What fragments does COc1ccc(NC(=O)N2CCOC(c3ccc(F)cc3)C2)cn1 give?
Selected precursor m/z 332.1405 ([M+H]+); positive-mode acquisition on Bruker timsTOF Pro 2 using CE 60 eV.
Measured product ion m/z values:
- S (above 30% of base peak): 108.0325,119.0245 [C6H3N2O+],136.0271 [C6H4N2O2+],151.0506 [C7H7N2O2+]
- M (5-30%): 80.0373 [C4H4N2+],91.0296 [C5H3N2+]
- W (below 5%): 76.0186 [C5H2N+],121.0417
